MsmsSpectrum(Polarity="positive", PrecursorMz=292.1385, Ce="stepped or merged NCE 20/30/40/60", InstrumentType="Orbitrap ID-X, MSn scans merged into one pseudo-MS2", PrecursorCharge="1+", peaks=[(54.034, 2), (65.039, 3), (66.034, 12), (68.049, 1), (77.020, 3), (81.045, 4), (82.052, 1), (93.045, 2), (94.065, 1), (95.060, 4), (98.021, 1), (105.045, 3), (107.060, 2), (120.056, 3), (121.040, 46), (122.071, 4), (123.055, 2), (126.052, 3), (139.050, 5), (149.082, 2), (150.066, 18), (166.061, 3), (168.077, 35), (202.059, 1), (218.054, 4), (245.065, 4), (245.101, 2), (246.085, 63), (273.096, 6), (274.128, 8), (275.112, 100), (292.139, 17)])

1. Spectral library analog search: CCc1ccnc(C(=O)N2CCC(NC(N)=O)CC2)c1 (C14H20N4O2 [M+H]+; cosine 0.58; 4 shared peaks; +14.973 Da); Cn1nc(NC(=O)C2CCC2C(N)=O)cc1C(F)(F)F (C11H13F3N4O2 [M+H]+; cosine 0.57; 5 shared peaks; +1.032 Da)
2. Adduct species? [M+H]+
3. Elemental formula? C11H16F3N5O
4. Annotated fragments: 275.112 C11H14F3N4O+; 246.085 C10H11F3N3O+; 121.040 C6H5N2O+
5. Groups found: amide; primary amine; secondary amine; pyrazole; trifluoromethyl
6. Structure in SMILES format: NCCC(NC(=O)c1n[nH]c2c1CNCC2)C(F)(F)F
